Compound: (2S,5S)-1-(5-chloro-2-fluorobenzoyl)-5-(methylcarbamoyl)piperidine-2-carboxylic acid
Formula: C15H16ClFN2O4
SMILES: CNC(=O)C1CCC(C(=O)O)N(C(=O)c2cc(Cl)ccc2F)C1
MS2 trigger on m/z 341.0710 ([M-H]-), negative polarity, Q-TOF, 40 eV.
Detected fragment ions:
[110.0610, 7] = C6H8NO-;[128.9915, 100] = C6H3ClF-;[130.0302, 17] = C8H4NO-;[164.9988, 24];[166.0068, 94] = C8H5ClNO-;[178.0065, 76] = C9H5ClNO-;[202.0421, 8];[218.0373, 28] = C12H9ClNO-
CCS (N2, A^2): 173.9
